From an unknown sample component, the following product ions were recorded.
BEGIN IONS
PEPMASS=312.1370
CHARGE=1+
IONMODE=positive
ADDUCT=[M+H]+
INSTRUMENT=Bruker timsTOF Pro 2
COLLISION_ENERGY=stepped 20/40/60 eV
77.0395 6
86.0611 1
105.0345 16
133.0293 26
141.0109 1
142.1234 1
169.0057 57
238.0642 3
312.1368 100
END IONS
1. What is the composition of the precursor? C16H23ClNO3+
2. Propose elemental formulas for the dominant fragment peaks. 169.0057 C8H6ClO2+, 133.0293 C8H5O2+, 105.0345 C7H5O+, 77.0395 C6H5+
3. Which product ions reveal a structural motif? 105.0345 = benzoyl; 77.0395 = phenyl
4. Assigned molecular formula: C16H22ClNO3
5. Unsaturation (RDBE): 6
6. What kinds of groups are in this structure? carboxylic acid, tertiary amine, benzene ring, pyrrolidine, aryl chloride
7. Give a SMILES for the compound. CC(C)COC1CCN(Cc2cccc(C(=O)O)c2Cl)C1
8. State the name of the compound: 2-chloro-3-{[3-(2-methylpropoxy)pyrrolidin-1-yl]methyl}benzoic acid
